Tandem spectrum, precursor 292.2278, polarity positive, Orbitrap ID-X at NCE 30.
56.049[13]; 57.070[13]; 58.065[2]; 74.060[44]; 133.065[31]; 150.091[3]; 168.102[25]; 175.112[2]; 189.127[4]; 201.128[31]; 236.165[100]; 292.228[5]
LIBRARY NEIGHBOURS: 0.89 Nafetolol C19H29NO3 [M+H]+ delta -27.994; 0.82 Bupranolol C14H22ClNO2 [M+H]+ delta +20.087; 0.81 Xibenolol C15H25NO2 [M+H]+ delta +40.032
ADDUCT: [M+H]+
FORMULA: C18H29NO2
FRAGMENTS: 236.165 C14H22NO2+, 201.128 C14H17O+, 189.127 C13H17O+, 168.102 C9H14NO2+, 133.065 C9H9O+, 74.060 C3H8NO+, 57.070 C4H9+, 56.049 C3H6N+
NEUTRAL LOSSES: C4H8 (butene) to 236.165
CLASS: Benzenoids / Phenol ethers
SMILES: CC(C)(C)NCC(O)COc1ccccc1C1CCCC1
NAME: penbutolol
